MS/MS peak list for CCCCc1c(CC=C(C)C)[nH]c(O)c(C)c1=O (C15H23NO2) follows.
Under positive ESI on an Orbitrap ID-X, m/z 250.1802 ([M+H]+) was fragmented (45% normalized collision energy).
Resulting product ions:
55.0179=0.02
69.0335=0.03
96.0444=0.15 [C5H6NO+]
96.0809=0.04 [C6H10N+]
124.0758=0.14 [C7H10NO+]
152.0708=1.00 [C8H10NO2+]
153.0787=0.21 [C8H11NO2+]
164.0710=0.02 [C9H10NO2+]
166.0867=0.07 [C9H12NO2+]
178.0867=0.02 [C10H12NO2+]
180.1023=0.03 [C10H14NO2+]
192.1022=0.04 [C11H14NO2+]
208.1338=0.04 [C12H18NO2+]
250.1805=0.19 [C15H24NO2+]
